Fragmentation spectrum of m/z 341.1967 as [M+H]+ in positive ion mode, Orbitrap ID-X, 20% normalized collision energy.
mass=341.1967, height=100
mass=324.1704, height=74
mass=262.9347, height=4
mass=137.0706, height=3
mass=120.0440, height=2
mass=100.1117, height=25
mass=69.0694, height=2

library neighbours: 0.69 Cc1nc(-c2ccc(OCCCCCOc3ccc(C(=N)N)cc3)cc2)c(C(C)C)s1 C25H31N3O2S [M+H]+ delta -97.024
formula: C19H24N4O2
groups: benzene ring
smiles: N=C(N)c1ccc(OCCCCCOc2ccc(C(=N)N)cc2)cc1
name: pentamidine
